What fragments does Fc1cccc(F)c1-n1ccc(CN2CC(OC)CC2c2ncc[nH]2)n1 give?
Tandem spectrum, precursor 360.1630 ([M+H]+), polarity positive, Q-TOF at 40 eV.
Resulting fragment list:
+++ [>30%]: m/z 193.058 [C10H7F2N2+]
++ [5-30%]: m/z 260.100 [C14H12F2N3+] / 292.126 [C15H16F2N3O+]
